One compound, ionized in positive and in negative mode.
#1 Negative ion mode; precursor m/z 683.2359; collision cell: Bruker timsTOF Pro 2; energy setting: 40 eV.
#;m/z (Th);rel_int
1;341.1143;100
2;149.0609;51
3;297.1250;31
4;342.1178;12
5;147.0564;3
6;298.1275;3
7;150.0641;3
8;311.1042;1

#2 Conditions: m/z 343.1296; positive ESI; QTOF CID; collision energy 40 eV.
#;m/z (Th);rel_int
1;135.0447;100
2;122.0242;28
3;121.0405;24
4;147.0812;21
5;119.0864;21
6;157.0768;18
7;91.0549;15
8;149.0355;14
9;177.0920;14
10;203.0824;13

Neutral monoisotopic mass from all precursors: 342.1216 from 683.2359 as [2M-H]-, 342.1223 from 343.1296 as [M+H]+.
Formula: C18H18N2O5
Fragments: from the [M+H]+ precursor, 157.0768 C10H9N2+; 147.0812 C10H11O+; 122.0242 C6H4NO2+; 121.0405 C6H5N2O+; 119.0864 C9H11+
Name: 6-{[2-(1,3-dioxaindan-5-yl)-2-methylpropyl]carbamoyl}pyridine-2-carboxylic acid
Smiles: CC(C)(CNC(=O)c1cccc(C(=O)O)n1)c1ccc2c(c1)OCO2
